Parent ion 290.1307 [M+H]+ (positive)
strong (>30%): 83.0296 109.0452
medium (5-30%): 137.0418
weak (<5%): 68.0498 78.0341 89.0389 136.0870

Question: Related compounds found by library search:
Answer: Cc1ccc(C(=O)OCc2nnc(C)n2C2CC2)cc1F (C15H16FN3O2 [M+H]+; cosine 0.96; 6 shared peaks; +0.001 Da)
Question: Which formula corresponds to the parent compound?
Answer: C15H16FN3O2
Question: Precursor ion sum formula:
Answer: C15H17FN3O2+
Question: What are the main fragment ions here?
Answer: 136.0870 C7H10N3+, 109.0452 C7H6F+, 89.0389 C7H5+
Question: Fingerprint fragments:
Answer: 109.0452 = fluorobenzyl
Question: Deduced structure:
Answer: Cc1cc(C(=O)OCc2nnc(C)n2C2CC2)ccc1F
Question: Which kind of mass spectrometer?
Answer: Bruker timsTOF Pro 2
Question: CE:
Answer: 60 eV
Question: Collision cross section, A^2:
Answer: 169.2
